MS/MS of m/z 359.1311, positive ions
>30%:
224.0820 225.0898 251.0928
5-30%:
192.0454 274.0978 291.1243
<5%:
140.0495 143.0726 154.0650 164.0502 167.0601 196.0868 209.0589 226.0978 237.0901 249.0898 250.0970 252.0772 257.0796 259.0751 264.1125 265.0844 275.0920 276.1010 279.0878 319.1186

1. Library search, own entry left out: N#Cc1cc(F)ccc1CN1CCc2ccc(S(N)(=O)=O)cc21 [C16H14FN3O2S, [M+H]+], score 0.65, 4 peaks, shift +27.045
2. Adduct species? [M+H]+
3. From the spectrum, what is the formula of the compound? C18H16F2N4O2
4. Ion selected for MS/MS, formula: C18H17F2N4O2+
5. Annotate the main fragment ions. 291.1243 C17H15N4O+; 251.0928 C14H11N4O+; 224.0820 C13H10N3O+
6. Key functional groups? amide, benzene ring, pyridine, imidazole
7. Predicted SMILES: Cn1c(=O)[nH]c2ncc(-c3cccc(C(=O)NC4(C(F)F)CC4)c3)cc21
8. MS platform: Orbitrap ID-X
9. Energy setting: 60% (normalized)
